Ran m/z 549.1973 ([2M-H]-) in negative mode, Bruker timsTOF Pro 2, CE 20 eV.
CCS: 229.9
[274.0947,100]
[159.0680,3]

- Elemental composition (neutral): C12H13N5O3
- Product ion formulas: 274.0947 C12H12N5O3-
- What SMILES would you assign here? Cc1ccc(-c2nnn(CC(=O)NCC(=O)O)n2)cc1
